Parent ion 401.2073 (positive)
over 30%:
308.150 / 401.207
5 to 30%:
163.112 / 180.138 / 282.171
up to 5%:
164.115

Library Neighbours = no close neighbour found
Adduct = [M+H]+
Candidate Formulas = C16H34Cl2N4O3 (-1.9 ppm), C23H24N6O (-2.8 ppm), C19H35ClF2O2S (-3.5 ppm); 42 CHNOPSFCl formulas within 5 ppm
Formula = C23H24N6O
Fragments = 308.150 C17H18N5O+, 282.171 C16H20N5+
Smiles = C1CCc2nc(-c3cccnc3)nc(NC3CCN(C(=O)Nc4ccccc4)C3)c21
Instrument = Orbitrap ID-X
Collision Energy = NCE 20
